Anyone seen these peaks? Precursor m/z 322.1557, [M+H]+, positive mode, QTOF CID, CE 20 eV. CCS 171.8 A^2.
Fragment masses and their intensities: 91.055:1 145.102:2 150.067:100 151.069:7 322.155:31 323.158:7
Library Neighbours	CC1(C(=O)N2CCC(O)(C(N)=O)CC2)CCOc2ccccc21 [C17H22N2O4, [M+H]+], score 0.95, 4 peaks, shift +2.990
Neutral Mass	321.1477
Candidate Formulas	C10H21FN7O2P (+1.8 ppm), C19H19N3O2 (+2.2 ppm), C11H23N5O4S (+4.2 ppm), C11H24ClN7S (-5.7 ppm); 34 CHNOPSFCl formulas within 10 ppm
Formula	C19H19N3O2
Smiles	O=C1CN(C(=O)CC2CC2Cc2ccccc2)c2ccncc2N1
